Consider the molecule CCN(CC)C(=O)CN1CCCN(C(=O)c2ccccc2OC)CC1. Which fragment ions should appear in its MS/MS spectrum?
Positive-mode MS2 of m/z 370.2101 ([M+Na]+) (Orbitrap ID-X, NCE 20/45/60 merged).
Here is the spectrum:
DOMINANT, >30%: 370.2103 [C19H29N3NaO3+], 135.0437 [C8H7O2+], 112.0753 [C6H10NO+], 136.0470
INTERMEDIATE, 5-30%: 94.0647 [C6H8N+], 220.0381, 95.0487 [C6H7O+], 292.1740, 136.0835, 135.0799
